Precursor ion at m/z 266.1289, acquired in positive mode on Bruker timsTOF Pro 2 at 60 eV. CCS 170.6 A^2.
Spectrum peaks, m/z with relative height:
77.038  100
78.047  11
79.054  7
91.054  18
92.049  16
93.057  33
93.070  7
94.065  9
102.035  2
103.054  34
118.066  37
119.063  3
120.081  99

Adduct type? [M+H]+. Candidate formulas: C16H15N3O (+0.4 ppm), C8H19N5O3S (+2.9 ppm), C9H20N3O4P (+9.4 ppm); 12 CHNOPSFCl formulas within 10 ppm. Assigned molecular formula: C16H15N3O. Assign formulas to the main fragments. 120.081 C8H10N+; 118.066 C8H8N+; 103.054 C8H7+; 93.057 C6H7N+; 77.038 C6H5+. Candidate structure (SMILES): CC(Nc1ccccc1)C(=O)Nc1cccc(C#N)c1.
